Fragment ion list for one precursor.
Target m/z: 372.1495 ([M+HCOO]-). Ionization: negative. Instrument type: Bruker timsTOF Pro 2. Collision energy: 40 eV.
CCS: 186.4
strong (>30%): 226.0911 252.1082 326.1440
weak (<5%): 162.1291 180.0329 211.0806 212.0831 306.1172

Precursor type [M+HCOO]-; M(neutral) = 372.1495 - 44.9982 = 327.1513 Da.
We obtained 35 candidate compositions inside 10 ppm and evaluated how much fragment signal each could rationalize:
C17H21N5S -1.4 ppm, 100%
C18H27Cl2N -2.3 ppm, 99%
C16H25NO4S +2.7 ppm, 99%
C17H18FN5O +5.4 ppm, 100%
C13H21N5O5 -9.1 ppm, 99%
The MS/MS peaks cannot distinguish C16H25NO4S from C17H21N5S. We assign C16H25NO4S (+2.7 ppm error, RDBE 5).
Diagnostic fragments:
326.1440 C16H24NO4S-, loss of formic acid from the adduct (CH2O2)
252.1082 C13H18NO2S-, loss of C4H8O4
226.0911 C11H16NO2S-, loss of C6H10O4
211.0806 C11H15O2S-, loss of C6H11NO4
Record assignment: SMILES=O=S(=O)(NC1CC(O)C(O)C1)c1cc(C(C)(C)C)ccc1C; formula=C16H25NO4S
